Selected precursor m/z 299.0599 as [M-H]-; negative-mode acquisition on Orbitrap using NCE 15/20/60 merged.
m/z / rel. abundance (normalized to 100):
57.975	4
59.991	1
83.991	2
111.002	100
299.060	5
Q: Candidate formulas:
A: C12H14FN2O4P (-1.2 ppm), C14H12N4O2S (-3.1 ppm), C7H14F5N2O3P (+3.2 ppm); 25 CHNOPSFCl formulas within 5 ppm
Q: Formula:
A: C14H12N4O2S
Q: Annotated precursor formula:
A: C14H11N4O2S-
Q: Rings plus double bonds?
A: 11
Q: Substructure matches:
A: thioether; benzene ring; pyrimidine
Q: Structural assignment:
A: O=c1[nH]c2ccccc2c(=O)n1CCSc1ncccn1
